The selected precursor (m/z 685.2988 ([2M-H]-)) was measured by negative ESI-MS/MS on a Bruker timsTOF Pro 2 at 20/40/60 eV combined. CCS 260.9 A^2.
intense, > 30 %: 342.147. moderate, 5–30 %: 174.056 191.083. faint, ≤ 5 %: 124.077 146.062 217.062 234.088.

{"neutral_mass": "343.1532", "formula": "C18H21N3O4", "fragments": "342.147 C18H20N3O4-, 191.083 C10H11N2O2-, 174.056 C10H8NO2-", "smiles": "O1CC(=O)Nc2cc(C(C)NC(=O)NC(C)c3ccc(C)o3)ccc21"}
